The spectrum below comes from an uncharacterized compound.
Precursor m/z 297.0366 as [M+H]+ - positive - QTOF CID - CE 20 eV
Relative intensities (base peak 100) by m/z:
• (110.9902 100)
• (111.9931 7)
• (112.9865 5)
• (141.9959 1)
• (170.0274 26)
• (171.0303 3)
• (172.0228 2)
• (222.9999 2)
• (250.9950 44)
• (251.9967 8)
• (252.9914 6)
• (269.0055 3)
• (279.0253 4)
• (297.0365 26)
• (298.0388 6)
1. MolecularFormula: C12H12N2O3S2
2. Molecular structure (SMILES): CCOC(=O)c1csc(CNC(=O)c2ccsc2)n1
